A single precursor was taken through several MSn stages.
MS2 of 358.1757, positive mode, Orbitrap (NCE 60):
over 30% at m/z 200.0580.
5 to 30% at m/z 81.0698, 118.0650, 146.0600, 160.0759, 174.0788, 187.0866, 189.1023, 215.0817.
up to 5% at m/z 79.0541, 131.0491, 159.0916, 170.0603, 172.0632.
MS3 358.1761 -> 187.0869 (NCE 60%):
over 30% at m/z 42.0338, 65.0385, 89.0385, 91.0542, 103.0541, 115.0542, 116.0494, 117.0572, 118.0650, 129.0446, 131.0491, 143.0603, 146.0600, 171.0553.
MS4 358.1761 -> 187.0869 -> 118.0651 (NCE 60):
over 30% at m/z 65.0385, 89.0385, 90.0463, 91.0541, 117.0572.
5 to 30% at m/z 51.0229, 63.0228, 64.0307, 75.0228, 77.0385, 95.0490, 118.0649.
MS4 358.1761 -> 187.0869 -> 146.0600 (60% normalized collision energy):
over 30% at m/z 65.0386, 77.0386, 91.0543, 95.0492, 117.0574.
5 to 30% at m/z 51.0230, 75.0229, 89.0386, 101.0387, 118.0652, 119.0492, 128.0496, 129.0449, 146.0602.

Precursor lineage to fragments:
C19H24N3O4+ -(C8H13NO3)-> C11H11N2O+ -(C3H3NO)-> C8H8N+
C19H24N3O4+ -(C8H13NO3)-> C11H11N2O+ -(C2H3N)-> C9H8NO+
Question: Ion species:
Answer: [M+H]+
Question: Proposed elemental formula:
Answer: C19H23N3O4
Question: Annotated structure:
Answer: COc1ccccc1-c1nn(C)cc1C(=O)NC1CCC(C(=O)O)CC1
